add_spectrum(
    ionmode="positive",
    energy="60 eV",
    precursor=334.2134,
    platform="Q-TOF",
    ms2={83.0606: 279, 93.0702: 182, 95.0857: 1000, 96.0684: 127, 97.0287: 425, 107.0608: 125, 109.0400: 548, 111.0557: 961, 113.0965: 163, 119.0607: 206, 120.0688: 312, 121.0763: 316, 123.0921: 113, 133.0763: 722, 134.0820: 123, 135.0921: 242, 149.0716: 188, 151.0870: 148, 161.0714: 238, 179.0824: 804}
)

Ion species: [M+H]+. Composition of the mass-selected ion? C18H28N3O3+. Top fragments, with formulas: 179.0824 C9H11N2O2+; 133.0763 C8H9N2+; 121.0763 C7H9N2+; 120.0688 C7H8N2+; 111.0557 C5H7N2O+; 109.0400 C5H5N2O+; 97.0287 C5H5O2+; 95.0857 C7H11+. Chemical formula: C18H27N3O3. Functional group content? amide, morpholine, imidazole. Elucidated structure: Cn1ccnc1C1OCCC1C(=O)N1CCOC2(CCCCC2)C1. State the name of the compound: 4-[(2R,3R)-2-(1-methyl-1H-imidazol-2-yl)oxolane-3-carbonyl]-1-oxa-4-azaspiro[5.5]undecane.
